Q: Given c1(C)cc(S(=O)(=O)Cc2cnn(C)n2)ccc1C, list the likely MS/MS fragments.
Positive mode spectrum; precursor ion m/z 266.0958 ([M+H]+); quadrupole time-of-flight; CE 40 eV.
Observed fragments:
<mzs>77.0388 79.0555 91.0547 92.0631 96.0565 105.0704 125.0425 153.0374</mzs>
<intensities>26 23 113 34 1000 50 87 315</intensities>
<label>"C6H5+" "" "C7H7+" "C7H8+" "C4H6N3+" "C8H9+" "C7H9S+" "C8H9OS+"</label>
Collision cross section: 161.4
